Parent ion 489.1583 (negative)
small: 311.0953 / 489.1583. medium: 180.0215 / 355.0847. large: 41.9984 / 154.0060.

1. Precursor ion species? [M-H]-
2. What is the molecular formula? C28H27ClN2O4
3. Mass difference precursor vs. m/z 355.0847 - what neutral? C9H10O
4. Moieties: amide; imide; methoxy; benzene ring; aryl chloride
5. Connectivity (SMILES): CCc1ccc(N2C(=O)CC(N(CCc3ccc(OC)cc3)C(=O)c3ccc(Cl)cc3)C2=O)cc1
6. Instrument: Orbitrap ID-X, MSn scans merged into one pseudo-MS2
7. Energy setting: merged NCE 20/30/40/60
